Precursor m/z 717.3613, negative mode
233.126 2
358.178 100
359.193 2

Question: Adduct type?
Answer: [2M-H]-
Question: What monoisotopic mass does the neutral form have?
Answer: 359.1845
Question: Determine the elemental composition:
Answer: C19H25N3O4
Question: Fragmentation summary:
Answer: 358.178 C19H24N3O4-
Question: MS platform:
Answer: Bruker timsTOF Pro 2
Question: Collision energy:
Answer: 60 eV
Question: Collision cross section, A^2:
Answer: 274.5
